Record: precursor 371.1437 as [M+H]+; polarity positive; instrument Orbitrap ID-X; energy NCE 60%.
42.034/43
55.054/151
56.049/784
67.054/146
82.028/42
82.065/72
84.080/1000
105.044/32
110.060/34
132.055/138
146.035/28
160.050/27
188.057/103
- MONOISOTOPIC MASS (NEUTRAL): 370.1365
- Candidate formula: C15H17F3N6O2
- What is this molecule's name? N-[4-(1H-1,2,3,4-tetrazol-1-yl)phenyl]-3-(2,2,2-trifluoroethoxy)piperidine-1-carboxamide
- Deduced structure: O=C(Nc1ccc(-n2cnnn2)cc1)N1CCCC(OCC(F)(F)F)C1
